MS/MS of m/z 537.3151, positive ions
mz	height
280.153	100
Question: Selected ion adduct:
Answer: [2M+Na]+
Question: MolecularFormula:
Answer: C13H23NO4
Question: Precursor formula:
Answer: C26H46N2NaO8+
Question: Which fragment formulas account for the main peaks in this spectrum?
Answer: 280.153 C13H23NNaO4+
Question: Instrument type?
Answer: Bruker timsTOF Pro 2
Question: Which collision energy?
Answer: stepped 20/40/60 eV
Question: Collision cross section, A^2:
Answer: 219.6
